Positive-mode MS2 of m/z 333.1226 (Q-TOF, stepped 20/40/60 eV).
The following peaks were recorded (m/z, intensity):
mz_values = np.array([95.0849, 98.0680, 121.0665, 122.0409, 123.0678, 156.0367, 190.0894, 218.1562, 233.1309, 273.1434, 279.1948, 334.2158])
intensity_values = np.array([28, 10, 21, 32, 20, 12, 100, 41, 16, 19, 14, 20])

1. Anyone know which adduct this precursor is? [M+H]+
2. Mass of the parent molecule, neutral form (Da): 332.1148
3. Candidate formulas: C15H16F4N2O2 (+1.6 ppm), C15H25ClN2S2 (+1.7 ppm), C20H19ClF2 (+3.0 ppm), C8H19F2N6O4P (-6.1 ppm); 74 CHNOPSFCl formulas within 10 ppm
4. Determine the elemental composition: C15H16F4N2O2
5. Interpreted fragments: 233.1309 C13H17N2O2+; 190.0894 C11H11FN2+
6. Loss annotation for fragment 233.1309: C2F4
7. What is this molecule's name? 3-fluoro-4-methyl-5-(2-methylcyclopropaneamido)-N-(2,2,2-trifluoroethyl)benzamide
8. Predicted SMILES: Cc1c(F)cc(C(=O)NCC(F)(F)F)cc1NC(=O)C1CC1C
